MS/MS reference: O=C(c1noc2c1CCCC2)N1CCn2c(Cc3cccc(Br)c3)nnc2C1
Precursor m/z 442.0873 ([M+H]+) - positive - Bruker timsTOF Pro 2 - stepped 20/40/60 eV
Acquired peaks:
124.077 4
150.056 6
168.965 15
195.976 5
249.998 16
264.014 15
265.021 17
291.025 12
292.032 9
293.039 5
319.019 7
442.088 100
Ion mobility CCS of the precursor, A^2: 204.4
